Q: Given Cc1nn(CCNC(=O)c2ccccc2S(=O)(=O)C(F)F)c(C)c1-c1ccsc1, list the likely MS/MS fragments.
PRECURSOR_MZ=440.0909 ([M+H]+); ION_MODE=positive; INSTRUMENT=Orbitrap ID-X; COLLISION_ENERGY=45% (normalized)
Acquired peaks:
262.0348 100 C10H10F2NO3S+
194.0272 34 C9H8NO2S+
147.0680 26 C9H9NO+
179.0638 24 C9H11N2S+
150.0010 12 C7H4NOS+
198.0022 10 C8H5FNO2S+
218.0087 9 C8H6F2NO2S+
151.9929 9
170.9913 7 C7H4FO2S+
178.0562 7 C9H10N2S+
168.9957 6 C7H5O3S+
205.0798 5 C11H13N2S+
117.0575 5 C8H7N+
212.0380 5 C9H10NO3S+
204.0719 4 C11H12N2S+
168.0117 3 C7H6NO2S+
150.0551 3
